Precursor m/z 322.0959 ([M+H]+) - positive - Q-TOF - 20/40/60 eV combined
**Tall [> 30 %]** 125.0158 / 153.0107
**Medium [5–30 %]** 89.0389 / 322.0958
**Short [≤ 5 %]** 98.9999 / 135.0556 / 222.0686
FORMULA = C15H16ClN3O3
SMILES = Cc1ccc(Cl)cc1C(=O)NC1COCC1Oc1cn[nH]c1
